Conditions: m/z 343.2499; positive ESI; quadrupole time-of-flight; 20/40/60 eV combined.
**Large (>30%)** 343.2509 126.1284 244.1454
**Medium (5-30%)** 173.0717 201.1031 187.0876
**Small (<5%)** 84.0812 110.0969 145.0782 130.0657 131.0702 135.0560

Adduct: [M+H]+
Formula: C20H30N4O
Smiles: CC1CCN(CCN2CCC(n3c(=O)[nH]c4ccccc43)CC2)CC1
Name: 1-{1-[2-(4-methylpiperidin-1-yl)ethyl]piperidin-4-yl}-2,3-dihydro-1H-1,3-benzodiazol-2-one
